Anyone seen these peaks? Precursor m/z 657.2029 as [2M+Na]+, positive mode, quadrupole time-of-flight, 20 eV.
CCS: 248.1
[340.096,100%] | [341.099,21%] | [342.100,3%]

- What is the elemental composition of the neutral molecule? C17H16FNO4
- Peak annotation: 340.096 C17H16FNNaO4+
- Compute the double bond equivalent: 10
